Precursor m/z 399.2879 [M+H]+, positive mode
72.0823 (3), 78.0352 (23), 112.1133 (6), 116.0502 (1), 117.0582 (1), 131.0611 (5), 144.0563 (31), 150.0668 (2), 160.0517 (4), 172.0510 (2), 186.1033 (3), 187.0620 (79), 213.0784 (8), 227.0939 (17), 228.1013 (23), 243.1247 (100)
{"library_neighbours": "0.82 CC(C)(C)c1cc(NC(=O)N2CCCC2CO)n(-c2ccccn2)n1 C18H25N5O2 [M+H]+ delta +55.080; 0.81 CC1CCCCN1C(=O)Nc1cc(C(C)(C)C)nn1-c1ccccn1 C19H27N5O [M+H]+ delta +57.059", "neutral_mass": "398.2794", "candidate_formulas": "C21H39ClN4O (-1.5 ppm), C22H34N6O (+3.0 ppm), C26H38O3 (-3.7 ppm), C21H38N2O5 (+6.4 ppm), C14H33F3N10 (-8.9 ppm); 30 CHNOPSFCl formulas within 10 ppm", "formula": "C22H34N6O", "fragments": "243.1247 C13H15N4O+, 187.0620 C9H7N4O+, 144.0563 C8H6N3+", "smiles": "CN(C)CCN(C(=O)Nc1cc(C(C)(C)C)nn1-c1ccccn1)C1CCCC1", "instrument": "Bruker timsTOF Pro 2", "collision_energy": "60 eV", "ccs": "208.5"}
